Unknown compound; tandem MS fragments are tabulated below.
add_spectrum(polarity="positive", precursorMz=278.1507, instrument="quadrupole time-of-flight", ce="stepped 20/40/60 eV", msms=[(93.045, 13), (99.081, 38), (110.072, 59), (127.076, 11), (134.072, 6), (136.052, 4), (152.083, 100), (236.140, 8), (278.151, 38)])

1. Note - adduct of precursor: [M+H]+
2. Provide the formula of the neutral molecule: C14H19N3O3
3. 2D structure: CC(=O)Nc1cccnc1NC(=O)C1CCCOC1C
